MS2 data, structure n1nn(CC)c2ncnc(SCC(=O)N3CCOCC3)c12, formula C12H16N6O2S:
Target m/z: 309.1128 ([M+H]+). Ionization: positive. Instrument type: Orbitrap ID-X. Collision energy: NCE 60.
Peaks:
44.9793 4 CHS+
67.0289 4
70.0285 5 C3H4NO+
79.0289 3
83.9901 8 C3H2NS+
88.0755 8 C4H10NO+
94.0398 22
95.0238 4
95.9901 12 C4H2NS+
100.0755 4 C5H10NO+
111.0010 31
122.0348 9
123.0010 9
138.0120 100
138.9960 62
156.0226 3
166.0071 47
194.0497 16 C7H8N5S+
222.0448 5 C8H8N5OS+
